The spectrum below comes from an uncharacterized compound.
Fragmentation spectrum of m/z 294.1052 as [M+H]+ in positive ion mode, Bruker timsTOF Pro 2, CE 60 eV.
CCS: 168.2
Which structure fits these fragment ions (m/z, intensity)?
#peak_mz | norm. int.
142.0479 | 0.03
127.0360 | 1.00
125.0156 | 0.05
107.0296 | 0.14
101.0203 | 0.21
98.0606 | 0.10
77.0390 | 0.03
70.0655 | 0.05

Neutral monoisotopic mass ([M+H]+): 294.1052 - 1.0073 = 293.0979 Da
Formula: C14H13F2N3O2, +1.2 ppm, RDBE 9 (one of 34 candidates at 10 ppm).
Annotated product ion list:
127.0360 C7H5F2+, loss of C7H9N3O2
107.0296 C7H4F+, loss of C7H10FN3O2
98.0606 C5H8NO+, loss of C9H6F2N2O
77.0390 C6H5+, loss of C8H9F2N3O2; phenyl
70.0655 C4H8N+, loss of C10H6F2N2O2; pyrrolinium (proline/pyrrolidine immonium)
Solution: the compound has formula C14H13F2N3O2 and SMILES CN1CC(c2nc(Cc3ccc(F)cc3F)no2)CC1=O.
